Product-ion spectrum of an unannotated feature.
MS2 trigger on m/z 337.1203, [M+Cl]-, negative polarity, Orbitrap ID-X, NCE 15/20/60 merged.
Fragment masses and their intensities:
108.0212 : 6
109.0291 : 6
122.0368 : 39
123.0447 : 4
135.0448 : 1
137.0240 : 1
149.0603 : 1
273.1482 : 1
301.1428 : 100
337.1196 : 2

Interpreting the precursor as [M+Cl]- gives M = 337.1203 - 34.9694, i.e. 302.1509 Da.
Only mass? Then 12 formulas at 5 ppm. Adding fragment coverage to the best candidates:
C13H23ClN4O2 -0.2 ppm, 99%
C12H23N4O3P +0.4 ppm, 100%
C8H20F2N6O4 -1.7 ppm, 93%
C18H22O4 -3.0 ppm, 100%
Equal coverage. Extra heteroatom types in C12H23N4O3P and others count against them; C18H22O4 stands (-3.0 ppm, RDBE 8).
Product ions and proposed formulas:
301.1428 C18H21O4-, loss of hydrogen chloride (ClH)
123.0447 C7H7O2-, loss of C11H15ClO2
122.0368 C7H6O2-, loss of C11H16ClO2
109.0291 C6H5O2-, loss of C12H17ClO2
108.0212 C6H4O2-, loss of C12H18ClO2
Taken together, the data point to Masoprocol (C18H22O4; CC(Cc1ccc(O)c(O)c1)C(C)Cc1ccc(O)c(O)c1).
What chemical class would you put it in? Dibenzylbutane lignans
